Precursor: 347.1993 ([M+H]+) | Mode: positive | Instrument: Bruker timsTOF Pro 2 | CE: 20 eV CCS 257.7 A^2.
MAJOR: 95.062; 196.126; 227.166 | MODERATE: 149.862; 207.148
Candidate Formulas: C17H23FN6O (+0.8 ppm), C13H28F2N2O6 (+1.4 ppm), C19H26N2O4 (+8.0 ppm); 37 CHNOPSFCl formulas within 10 ppm
Formula: C17H23FN6O
Smiles: CN(CC1CC(F)CN1Cc1ccnn1C)C(=O)Nc1cccnc1
